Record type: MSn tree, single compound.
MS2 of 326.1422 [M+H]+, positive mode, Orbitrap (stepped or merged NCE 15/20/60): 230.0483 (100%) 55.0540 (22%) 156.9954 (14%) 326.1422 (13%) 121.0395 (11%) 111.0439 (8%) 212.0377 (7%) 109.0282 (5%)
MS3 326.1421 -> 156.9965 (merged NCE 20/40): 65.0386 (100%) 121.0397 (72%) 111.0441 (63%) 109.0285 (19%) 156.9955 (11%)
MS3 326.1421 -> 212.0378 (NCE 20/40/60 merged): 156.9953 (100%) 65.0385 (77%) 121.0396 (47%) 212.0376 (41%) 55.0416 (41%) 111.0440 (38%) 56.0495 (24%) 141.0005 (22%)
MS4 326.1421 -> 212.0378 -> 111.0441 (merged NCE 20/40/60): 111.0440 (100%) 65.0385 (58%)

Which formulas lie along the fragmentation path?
C16H24NO4S+ -(C10H19NO)-> C6H5O3S+
C16H24NO4S+ -(C7H14O)-> C9H10NO3S+
{"formula": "C16H23NO4S", "smiles": "CC1CCC(N(C)C(=O)CS(=O)(=O)c2ccc(O)cc2)CC1", "name": "2-(4-hydroxybenzenesulfonyl)-N-methyl-N-(4-methylcyclohexyl)acetamide"}
